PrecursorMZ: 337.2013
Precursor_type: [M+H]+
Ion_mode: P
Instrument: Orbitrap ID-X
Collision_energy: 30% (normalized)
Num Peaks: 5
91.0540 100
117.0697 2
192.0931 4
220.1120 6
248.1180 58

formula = C20H24N4O
fragments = 248.1180 C16H14N3+; 91.0540 C7H7+
smiles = c1cccc(-c2nn(Cc3ccccc3)nc2CNC(C)(C)CO)c1
